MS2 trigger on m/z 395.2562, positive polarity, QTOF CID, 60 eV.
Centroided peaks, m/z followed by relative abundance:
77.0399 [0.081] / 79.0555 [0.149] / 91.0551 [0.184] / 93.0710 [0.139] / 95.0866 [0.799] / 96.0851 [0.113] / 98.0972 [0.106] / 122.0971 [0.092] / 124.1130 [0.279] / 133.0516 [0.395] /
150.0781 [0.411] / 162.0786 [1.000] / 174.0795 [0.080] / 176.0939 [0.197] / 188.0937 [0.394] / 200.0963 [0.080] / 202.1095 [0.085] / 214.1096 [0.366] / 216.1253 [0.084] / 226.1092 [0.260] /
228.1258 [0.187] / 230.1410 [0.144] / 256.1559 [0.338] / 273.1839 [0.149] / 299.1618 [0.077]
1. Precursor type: [M+H]+
2. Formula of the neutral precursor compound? C22H30N6O
3. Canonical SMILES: Cn1ncc2c(N3CCC(C4(NC(=O)CC5=CCCCC5)CC4)CC3)ncnc21
